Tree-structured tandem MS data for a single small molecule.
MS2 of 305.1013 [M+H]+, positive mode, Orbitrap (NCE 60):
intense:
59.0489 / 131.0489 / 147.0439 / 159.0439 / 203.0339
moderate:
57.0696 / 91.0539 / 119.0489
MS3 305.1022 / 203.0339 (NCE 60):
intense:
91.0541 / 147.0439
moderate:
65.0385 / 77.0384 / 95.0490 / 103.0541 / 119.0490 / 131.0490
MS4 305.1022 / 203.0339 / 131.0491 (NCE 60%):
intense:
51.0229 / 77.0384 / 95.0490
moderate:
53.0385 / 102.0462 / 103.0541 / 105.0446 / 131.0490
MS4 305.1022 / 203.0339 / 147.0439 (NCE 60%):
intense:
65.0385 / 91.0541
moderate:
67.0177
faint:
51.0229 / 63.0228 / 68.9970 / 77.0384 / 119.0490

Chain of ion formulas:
C16H17O6+, minus C5H10O2 gives C11H7O4+, minus C2O2 gives C9H7O2+
What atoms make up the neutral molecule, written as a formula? C16H16O6
Which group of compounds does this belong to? Coumarins and derivatives
So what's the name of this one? Oxypeucedanin
Assigned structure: c1(OCC(O)C(C)(C)O)c2ccoc2cc2oc(=O)ccc12
